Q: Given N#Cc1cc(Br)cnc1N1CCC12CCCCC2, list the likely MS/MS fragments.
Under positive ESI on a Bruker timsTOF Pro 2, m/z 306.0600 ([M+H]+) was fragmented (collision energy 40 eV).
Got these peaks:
	209.9666 [100%]
	182.9557 [37%]
	155.9447 [19%]
	197.9668 [5%]
	109.1019 [3%]
	67.0547 [3%]
	131.0484 [3%]
